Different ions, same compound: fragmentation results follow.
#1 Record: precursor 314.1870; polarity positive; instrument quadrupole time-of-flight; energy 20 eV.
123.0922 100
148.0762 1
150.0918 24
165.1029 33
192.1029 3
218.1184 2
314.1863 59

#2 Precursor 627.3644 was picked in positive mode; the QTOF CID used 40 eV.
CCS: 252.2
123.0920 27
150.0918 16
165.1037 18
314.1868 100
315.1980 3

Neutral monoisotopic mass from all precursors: 313.1797 from 314.1870 as [M+H]+; 313.1786 from 627.3644 as [2M+H]+.
Formula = C18H23N3O2
Fragments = from the [M+H]+ precursor, 192.1029 C11H14NO2+; 165.1029 C9H13N2O+; 150.0918 C9H12NO+; 123.0922 C7H11N2+
Smiles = COc1ccc2c(c1)CCN2C(=O)CC(C)c1c(C)n[nH]c1C
